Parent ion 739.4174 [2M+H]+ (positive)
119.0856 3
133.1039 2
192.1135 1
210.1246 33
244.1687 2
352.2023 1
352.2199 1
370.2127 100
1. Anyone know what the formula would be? C21H27N3O3
2. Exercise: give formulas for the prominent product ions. 370.2127 C21H28N3O3+; 210.1246 C10H16N3O2+
3. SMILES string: Cc1cc(C)cc(CCC(=O)N2CCC(n3ncc(C(=O)O)c3C)CC2)c1
4. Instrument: Bruker timsTOF Pro 2
5. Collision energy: stepped 20/40/60 eV
6. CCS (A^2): 289.6
